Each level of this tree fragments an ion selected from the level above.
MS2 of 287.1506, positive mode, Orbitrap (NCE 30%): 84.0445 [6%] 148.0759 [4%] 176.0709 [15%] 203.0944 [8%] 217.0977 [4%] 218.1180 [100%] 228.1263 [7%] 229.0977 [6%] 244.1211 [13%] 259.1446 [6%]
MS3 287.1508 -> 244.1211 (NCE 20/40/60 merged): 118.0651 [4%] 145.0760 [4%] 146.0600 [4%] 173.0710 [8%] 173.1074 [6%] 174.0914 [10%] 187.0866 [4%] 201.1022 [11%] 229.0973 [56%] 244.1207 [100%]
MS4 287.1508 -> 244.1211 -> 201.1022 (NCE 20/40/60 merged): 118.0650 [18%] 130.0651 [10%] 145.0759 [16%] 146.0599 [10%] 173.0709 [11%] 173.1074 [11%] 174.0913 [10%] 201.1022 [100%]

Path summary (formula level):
C15H19N4O2+ -(CH3N2)-> C14H16N2O2+ -(C2H3O)-> C12H13N2O+
How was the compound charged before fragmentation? [M+H]+. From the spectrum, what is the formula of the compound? C15H18N4O2. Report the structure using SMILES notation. O(C)c1ccc2c(c1)CCCCN2C(=O)c1cn(C)nn1.
